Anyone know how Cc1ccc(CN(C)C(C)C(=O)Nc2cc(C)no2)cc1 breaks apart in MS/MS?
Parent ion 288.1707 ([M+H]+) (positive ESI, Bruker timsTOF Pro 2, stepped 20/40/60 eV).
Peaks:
77.0388; I=12
79.0544; I=10
103.0545; I=8
105.0701; I=100
162.1280; I=4
203.1184; I=9
CCS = 171.6
